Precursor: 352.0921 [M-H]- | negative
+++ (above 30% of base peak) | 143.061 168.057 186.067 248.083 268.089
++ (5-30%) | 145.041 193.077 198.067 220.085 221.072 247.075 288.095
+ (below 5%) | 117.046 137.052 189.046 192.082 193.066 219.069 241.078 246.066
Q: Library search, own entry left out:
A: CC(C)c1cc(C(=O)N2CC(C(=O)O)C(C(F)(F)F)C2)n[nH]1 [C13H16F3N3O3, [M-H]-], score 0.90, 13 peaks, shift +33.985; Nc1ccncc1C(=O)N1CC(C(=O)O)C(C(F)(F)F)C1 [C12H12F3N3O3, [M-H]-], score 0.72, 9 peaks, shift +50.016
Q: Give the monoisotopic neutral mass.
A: 353.0987
Q: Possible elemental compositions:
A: C8H16ClF4N7O2 (+1.0 ppm), C16H14F3N3O3 (+1.8 ppm), C10H23Cl2F2N5S (-7.2 ppm), C9H19F4N5OS2 (+7.5 ppm), C12H21Cl2N5O3 (-7.8 ppm); 97 CHNOPSFCl formulas within 10 ppm
Q: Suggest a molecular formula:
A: C16H14F3N3O3
Q: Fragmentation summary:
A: 288.095 C15H12F2N3O-; 268.089 C15H11FN3O-; 248.083 C15H10N3O-; 221.072 C14H9N2O-; 198.067 C11H8N3O-; 186.067 C10H8N3O-; 168.057 C10H6N3-; 143.061 C9H7N2-
Q: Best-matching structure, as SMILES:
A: O=C(O)C1CN(C(=O)c2cc(-c3ccccc3)[nH]n2)CC1C(F)(F)F
Q: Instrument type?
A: Bruker timsTOF Pro 2
Q: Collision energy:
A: 40 eV
Q: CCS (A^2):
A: 176.7
